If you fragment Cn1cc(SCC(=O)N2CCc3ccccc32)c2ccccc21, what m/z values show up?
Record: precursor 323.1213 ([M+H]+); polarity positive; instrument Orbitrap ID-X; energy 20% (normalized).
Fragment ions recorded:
mzs = [323.121,254.062,202.032,192.048,174.037,162.037,161.083,120.081]
intensities = [252,127,1000,54,140,317,71,346]
ann = ["C19H19N2OS+","","C11H8NOS+","C10H10NOS+","C10H8NS+","C9H8NS+","C10H11NO+","C8H10N+"]
